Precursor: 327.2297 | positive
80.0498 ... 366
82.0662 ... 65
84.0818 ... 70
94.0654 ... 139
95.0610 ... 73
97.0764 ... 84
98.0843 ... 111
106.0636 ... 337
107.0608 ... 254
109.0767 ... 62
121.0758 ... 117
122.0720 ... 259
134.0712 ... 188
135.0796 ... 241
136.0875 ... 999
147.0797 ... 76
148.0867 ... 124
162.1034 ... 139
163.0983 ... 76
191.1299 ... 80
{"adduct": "[M+H]+", "formula": "C18H26N6", "fragments": "162.1034 C9H12N3+; 136.0875 C7H10N3+; 135.0796 C7H9N3+; 134.0712 C7H8N3+; 122.0720 C6H8N3+; 107.0608 C6H7N2+; 106.0636 C7H8N+; 80.0498 C5H6N+", "smiles": "CC(c1ccncc1)N(C)Cc1cnc(N2CCN(C)CC2)nc1", "name": "methyl({[2-(4-methylpiperazin-1-yl)pyrimidin-5-yl]methyl})[1-(pyridin-4-yl)ethyl]amine", "instrument": "Bruker timsTOF Pro 2", "collision_energy": "60 eV", "ccs": "169.4"}
